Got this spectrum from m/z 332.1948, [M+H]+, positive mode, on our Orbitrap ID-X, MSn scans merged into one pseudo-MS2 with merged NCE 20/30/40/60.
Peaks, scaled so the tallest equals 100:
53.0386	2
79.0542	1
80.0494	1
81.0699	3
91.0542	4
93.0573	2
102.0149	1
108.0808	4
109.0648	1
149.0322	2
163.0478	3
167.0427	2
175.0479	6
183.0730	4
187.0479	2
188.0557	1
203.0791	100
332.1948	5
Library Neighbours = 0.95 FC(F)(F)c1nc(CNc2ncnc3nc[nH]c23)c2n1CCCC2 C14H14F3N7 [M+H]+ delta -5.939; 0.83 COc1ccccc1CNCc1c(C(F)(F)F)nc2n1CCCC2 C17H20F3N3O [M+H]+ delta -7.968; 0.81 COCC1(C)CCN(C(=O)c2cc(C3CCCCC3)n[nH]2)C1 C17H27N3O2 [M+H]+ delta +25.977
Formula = C16H24F3N3O
Smiles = CC1(C)CC(NCc2nc(C(F)(F)F)n3c2CCCC3)CCO1
